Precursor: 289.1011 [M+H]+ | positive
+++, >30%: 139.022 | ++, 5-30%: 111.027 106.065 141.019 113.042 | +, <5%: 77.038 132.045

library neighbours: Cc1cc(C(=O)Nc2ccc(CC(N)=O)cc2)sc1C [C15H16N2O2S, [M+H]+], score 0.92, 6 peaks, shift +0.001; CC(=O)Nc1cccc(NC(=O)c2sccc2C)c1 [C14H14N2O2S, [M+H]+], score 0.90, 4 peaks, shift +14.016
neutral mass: 288.0932
formula: C15H16N2O2S
fragments: 139.022 C7H7OS+; 111.027 C6H7S+; 106.065 C7H8N+
diagnostic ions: 77.038 = phenyl
smiles: Cc1cc(C(=O)Nc2ccc(CC(N)=O)cc2)c(C)s1
instrument: Bruker timsTOF Pro 2
collision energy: 40 eV
ccs: 171.9
